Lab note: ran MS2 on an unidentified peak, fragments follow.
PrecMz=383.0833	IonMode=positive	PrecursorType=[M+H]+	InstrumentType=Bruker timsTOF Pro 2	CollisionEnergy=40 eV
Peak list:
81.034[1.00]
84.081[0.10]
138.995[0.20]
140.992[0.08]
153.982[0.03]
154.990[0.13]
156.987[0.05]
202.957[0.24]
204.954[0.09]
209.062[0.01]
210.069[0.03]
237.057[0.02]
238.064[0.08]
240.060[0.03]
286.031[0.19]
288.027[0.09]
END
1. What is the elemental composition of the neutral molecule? C17H19ClN2O4S
2. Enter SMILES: O=C(NCc1ccco1)c1cc(S(=O)(=O)N2CCCCC2)ccc1Cl
